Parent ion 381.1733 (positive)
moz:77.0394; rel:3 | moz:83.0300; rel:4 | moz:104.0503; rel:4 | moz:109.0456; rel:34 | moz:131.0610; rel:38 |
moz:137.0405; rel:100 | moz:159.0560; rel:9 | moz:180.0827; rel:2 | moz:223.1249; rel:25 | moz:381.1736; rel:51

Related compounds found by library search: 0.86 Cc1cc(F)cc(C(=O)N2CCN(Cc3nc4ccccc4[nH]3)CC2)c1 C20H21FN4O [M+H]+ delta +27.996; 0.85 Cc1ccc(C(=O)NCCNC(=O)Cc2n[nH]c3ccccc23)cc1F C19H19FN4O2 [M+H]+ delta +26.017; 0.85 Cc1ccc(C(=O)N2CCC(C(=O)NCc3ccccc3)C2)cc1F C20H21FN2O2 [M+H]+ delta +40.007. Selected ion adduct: [M+H]+. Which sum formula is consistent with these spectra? C21H21FN4O2. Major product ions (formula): 223.1249 C12H16FN2O+; 137.0405 C8H6FO+; 109.0456 C7H6F+. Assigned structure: Cc1ccc(C(=O)N2CCN(C(=O)Cc3n[nH]c4ccccc34)CC2)cc1F. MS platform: Bruker timsTOF Pro 2. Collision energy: stepped 20/40/60 eV. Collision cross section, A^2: 190.6.
